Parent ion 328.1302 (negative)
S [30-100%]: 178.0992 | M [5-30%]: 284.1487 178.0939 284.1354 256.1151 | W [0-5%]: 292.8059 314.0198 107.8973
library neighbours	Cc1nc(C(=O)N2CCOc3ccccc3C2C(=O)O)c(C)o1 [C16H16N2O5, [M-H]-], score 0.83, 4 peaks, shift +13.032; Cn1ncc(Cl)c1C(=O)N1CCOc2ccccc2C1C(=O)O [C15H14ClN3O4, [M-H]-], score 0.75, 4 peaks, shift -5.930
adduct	[M-H]-
neutral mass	329.1376
formula	C17H19N3O4
fragments	284.1354 C16H18N3O2-
rdbe	10
smiles	CCc1cc(C(=O)N2CCOc3ccccc3C2C(=O)O)n(C)n1
instrument	Bruker timsTOF Pro 2
collision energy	20 eV
ccs	251.7
